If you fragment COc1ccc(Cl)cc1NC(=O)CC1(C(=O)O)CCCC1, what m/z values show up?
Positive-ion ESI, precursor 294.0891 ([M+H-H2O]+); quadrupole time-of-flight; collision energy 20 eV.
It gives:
81.0698:40 83.0852:12 109.0656:12 158.0373:100 266.0940:43 294.0891:48
